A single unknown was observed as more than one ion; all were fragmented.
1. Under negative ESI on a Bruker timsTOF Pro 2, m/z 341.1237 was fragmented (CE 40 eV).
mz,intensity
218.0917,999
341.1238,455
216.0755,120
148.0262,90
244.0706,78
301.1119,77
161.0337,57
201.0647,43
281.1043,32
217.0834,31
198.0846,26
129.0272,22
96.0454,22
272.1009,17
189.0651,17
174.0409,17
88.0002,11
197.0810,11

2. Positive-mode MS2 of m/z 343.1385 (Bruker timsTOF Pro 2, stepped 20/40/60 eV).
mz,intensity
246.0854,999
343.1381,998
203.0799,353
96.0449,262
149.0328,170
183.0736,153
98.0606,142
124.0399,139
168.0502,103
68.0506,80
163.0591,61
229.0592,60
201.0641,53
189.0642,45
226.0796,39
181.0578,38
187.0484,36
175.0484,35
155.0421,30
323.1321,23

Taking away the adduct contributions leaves 342.1310 from 341.1237 as [M-H]-; 342.1312 from 343.1385 as [M+H]+.
formula: C15H17F3N4O2
fragments: from the [M-H]- precursor, 301.1119 C15H14FN4O2-, 244.0706 C10H9F3N3O-, 218.0917 C9H11F3N3-, 216.0755 C9H9F3N3-, 148.0262 C5H3F3N2-
smiles: o1c(C)nc(C)c1C(=O)N1CCCC(c2ncc(C(F)(F)F)[nH]2)C1
name: 1-(2,4-dimethyl-1,3-oxazole-5-carbonyl)-3-[5-(trifluoromethyl)-1H-imidazol-2-yl]piperidine
